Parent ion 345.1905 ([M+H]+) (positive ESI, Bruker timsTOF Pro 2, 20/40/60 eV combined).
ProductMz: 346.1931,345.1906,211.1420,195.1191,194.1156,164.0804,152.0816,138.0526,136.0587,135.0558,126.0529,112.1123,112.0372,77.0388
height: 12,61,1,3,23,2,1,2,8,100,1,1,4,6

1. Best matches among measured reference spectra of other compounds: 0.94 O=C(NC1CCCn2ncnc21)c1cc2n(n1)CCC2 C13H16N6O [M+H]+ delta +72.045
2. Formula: C16H23F3N4O
3. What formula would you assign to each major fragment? 194.1156 C9H15F3N+; 135.0558 C7H7N2O+; 112.0372 C3H5F3N+; 77.0388 C6H5+
4. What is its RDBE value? 6
5. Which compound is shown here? N-{2-[1-(2,2,2-trifluoroethyl)piperidin-4-yl]ethyl}-1H,4H,5H,6H-cyclopenta[c]pyrazole-3-carboxamide
6. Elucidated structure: O=C(NCCC1CCN(CC(F)(F)F)CC1)c1n[nH]c2c1CCC2
